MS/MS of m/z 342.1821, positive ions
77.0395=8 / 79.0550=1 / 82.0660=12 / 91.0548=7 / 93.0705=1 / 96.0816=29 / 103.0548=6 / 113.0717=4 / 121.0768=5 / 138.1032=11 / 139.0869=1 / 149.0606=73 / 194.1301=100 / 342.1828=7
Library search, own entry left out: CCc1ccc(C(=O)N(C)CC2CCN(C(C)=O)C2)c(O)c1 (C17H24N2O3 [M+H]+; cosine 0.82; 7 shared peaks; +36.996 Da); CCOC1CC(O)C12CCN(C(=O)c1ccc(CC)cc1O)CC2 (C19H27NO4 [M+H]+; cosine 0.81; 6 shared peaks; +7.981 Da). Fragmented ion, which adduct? [M+H]+. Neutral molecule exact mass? 341.1739. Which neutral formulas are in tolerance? C14H26F3N3OS (-0.1 ppm), C16H30ClF2NS (-2.1 ppm), C19H23N3O3 (+2.6 ppm), C17H20FN7 (-4.7 ppm), C16H27N3O3S (-7.3 ppm); 41 CHNOPSFCl formulas within 10 ppm. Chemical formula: C19H23N3O3. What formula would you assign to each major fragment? 194.1301 C10H16N3O+; 149.0606 C9H9O2+; 138.1032 C7H12N3+; 96.0816 C6H10N+; 77.0395 C6H5+. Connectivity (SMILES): CCc1nnc(C23CCC2CCN3C(=O)c2cccc(CC)c2O)o1. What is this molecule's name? rac-2-ethyl-6-[(1R,5R)-1-(5-ethyl-1,3,4-oxadiazol-2-yl)-2-azabicyclo[3.2.0]heptane-2-carbonyl]phenol. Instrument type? Bruker timsTOF Pro 2. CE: stepped 20/40/60 eV. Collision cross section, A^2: 181.8.
